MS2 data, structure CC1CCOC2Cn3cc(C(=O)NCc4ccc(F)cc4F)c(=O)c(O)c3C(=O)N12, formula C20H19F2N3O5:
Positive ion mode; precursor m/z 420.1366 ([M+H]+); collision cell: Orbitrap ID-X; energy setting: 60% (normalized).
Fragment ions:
(114.0911 9)
(127.0351 100)
(177.0295 7)
(200.0191 4)
(233.0923 7)
(249.0873 7)
(267.0979 6)
(295.0931 37)
